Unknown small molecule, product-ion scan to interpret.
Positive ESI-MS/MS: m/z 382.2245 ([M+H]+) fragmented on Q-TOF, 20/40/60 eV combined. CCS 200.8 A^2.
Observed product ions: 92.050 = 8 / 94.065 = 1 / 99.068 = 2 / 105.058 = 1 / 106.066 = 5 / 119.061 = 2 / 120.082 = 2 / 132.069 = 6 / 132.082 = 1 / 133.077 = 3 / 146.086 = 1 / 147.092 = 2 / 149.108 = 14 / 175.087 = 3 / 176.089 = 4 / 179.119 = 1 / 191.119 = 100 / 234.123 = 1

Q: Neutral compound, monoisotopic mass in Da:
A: 381.2165
Q: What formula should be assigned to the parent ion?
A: C21H28N5O2+
Q: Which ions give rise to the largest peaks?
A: 191.119 C11H15N2O+; 149.108 C9H13N2+; 133.077 C8H9N2+; 132.069 C8H8N2+; 92.050 C6H6N+
Q: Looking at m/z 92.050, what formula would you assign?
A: C6H6N+
Q: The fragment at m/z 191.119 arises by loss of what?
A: C10H13N3O
Q: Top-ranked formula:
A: C21H27N5O2
Q: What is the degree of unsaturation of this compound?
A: 11
Q: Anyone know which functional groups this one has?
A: urea, pyridine, morpholine
Q: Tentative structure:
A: CC1CN(c2ccc(CNC(=O)N(Cc3ccccn3)C3CC3)cn2)CCO1
